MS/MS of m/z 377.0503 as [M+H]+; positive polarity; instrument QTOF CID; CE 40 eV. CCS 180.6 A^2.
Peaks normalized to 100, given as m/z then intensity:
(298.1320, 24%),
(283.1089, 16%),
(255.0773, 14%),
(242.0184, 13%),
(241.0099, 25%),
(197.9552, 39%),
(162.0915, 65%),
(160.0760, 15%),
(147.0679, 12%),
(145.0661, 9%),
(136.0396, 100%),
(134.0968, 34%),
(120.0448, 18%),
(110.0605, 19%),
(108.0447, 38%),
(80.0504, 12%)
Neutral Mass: 376.0423
Precursor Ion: C17H18BrN2O3+
Formula: C17H17BrN2O3
Groups: amide; benzene ring; aryl bromide
Smiles: CC1(C)CN(C(=O)c2cc(C3CC3)no2)c2ccc(Br)cc2O1
